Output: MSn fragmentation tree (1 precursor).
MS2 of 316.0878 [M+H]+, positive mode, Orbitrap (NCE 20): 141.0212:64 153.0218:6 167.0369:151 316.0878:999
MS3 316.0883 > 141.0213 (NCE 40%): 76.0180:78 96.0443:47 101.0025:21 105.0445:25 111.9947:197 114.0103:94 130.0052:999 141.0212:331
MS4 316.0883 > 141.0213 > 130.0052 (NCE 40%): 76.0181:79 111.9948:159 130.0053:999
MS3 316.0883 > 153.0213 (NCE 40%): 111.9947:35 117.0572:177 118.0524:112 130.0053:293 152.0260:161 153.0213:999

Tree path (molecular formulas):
C13H19ClN3O2S+ -(C7H13NO2S)-> C6H6ClN2+
C13H19ClN3O2S+ -(C6H13NO2S)-> C7H6ClN2+
1. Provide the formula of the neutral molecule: C13H18ClN3O2S
2. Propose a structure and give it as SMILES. CN(CC1CN(c2ccc(Cl)cn2)C1)S(=O)(=O)C1CC1
